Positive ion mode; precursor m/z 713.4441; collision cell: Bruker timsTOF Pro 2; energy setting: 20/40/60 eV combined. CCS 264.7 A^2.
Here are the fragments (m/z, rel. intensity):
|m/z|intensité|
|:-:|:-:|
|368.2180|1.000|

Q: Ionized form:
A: [2M+Na]+
Q: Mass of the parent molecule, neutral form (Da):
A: 345.2277
Q: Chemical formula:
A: C17H27N7O
